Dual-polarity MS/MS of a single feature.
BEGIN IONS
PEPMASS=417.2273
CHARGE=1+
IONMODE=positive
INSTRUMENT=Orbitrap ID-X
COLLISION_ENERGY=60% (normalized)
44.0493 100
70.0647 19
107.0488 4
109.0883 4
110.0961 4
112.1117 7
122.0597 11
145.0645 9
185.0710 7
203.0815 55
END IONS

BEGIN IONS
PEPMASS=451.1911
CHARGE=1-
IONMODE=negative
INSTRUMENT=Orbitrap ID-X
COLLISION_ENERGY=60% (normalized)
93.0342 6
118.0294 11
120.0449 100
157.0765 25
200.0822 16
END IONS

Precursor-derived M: 416.2200 from 417.2273 as [M+H]+, 416.2217 from 451.1911 as [M+Cl]-.
FORMULA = C25H28N4O2
FRAGMENTS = from the [M+Cl]- precursor, 200.0822 C11H10N3O-; 157.0765 C10H9N2-; 120.0449 C7H6NO-; 118.0294 C7H4NO-; 93.0342 C6H5O-
SMILES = Cc1[nH]c(-c2ccccc2)nc1C(=O)NC1CC2(CCN(C)CC2)Oc2ccccc21
